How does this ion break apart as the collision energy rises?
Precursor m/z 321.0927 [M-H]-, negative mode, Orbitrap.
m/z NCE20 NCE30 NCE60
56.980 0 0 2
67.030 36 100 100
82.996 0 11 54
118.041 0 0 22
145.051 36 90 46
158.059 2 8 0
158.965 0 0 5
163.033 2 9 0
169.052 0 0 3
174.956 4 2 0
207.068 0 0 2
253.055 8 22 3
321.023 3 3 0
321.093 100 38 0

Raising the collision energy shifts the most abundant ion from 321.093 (C16H13N6S-) to 67.030 (C3H3N2-).
FRAGMENTS: 253.055 C13H9N4S-, 145.051 C7H5N4-, 82.996 C4H3S-, 67.030 C3H3N2-
FORMULA: C16H14N6S
SMILES: n1(C(CNc2ncnc3ncccc23)c2ccsc2)cccn1
